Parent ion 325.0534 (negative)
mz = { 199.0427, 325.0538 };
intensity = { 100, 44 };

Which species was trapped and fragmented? [M-H]-. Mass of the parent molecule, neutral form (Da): 326.0604. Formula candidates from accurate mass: C13H15ClN4O2S (+0.8 ppm), C8H18ClF2N2O5P (-1.0 ppm), C11H8F6N4O (+1.4 ppm), C12H20FO3PS2 (+9.6 ppm); 99 CHNOPSFCl formulas within 10 ppm. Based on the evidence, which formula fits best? C13H15ClN4O2S. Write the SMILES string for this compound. O=c1[nH]nc(SCc2ccncc2Cl)n1CC1CCCO1. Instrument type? Bruker timsTOF Pro 2. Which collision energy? stepped 20/40/60 eV. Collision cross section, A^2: 173.5.
